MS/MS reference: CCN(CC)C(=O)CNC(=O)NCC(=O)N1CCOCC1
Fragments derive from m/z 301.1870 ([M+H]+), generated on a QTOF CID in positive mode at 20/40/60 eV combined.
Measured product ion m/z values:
157.0978 100
145.0978 75
131.1185 54
171.0771 41
88.0765 31
74.0973 24
129.0663 19
214.1194 17
228.0988 7
100.0763 6
114.0555 4
72.0816 3
Collision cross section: 175.7
